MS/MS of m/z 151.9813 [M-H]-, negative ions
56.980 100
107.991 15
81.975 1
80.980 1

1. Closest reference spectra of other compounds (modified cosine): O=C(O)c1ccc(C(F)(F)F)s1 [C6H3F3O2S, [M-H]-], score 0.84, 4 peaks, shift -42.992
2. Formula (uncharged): C6H3NO2S
3. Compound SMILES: N#Cc1csc(C(=O)O)c1
4. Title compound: 4-Cyanothiophene-2-carboxylic acid
5. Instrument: Orbitrap ID-X
6. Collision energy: NCE 60%
